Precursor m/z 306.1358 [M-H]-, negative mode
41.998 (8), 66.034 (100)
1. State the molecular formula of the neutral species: C17H17N5O
2. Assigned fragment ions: 66.034 C4H4N-, 41.998 CNO-
3. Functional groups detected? amide; aniline nitrogen; benzene ring; pyrimidine
4. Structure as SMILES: O=C(NCCn1cccc1)c1cccc(Nc2ncccn2)c1
5. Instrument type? Orbitrap ID-X
6. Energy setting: 60% (normalized)
